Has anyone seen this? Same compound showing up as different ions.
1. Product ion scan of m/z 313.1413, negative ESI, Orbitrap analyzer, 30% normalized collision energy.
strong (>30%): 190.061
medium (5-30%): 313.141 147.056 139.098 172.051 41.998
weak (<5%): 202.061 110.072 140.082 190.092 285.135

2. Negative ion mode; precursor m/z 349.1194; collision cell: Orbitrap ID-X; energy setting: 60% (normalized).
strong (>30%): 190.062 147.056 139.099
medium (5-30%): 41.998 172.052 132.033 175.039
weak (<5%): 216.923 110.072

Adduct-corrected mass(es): 314.1486 from 313.1413 as [M-H]-; 314.1500 from 349.1194 as [M+Cl]-.
Question: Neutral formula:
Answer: C15H18N6O2
Question: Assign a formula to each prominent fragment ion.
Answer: from the [M-H]- precursor, 190.061 C9H8N3O2-; 172.051 C9H6N3O-; 147.056 C8H7N2O-; 139.098 C6H11N4-; 41.998 CNO-
Question: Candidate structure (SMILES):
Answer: Cn1c(=O)[nH]c2ccc(C(=O)NCc3nc(C(C)C)n[nH]3)cc21
